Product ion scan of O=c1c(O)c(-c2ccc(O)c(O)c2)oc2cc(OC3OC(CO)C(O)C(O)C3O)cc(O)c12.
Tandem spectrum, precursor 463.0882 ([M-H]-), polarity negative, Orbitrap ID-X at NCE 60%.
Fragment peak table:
301.0342 = 100
151.0028 = 95
300.0264 = 42
121.0288 = 20
107.0132 = 16
175.0028 = 12
178.9977 = 7
65.0027 = 5
169.0135 = 5
164.0107 = 4
273.0397 = 4
93.0339 = 4
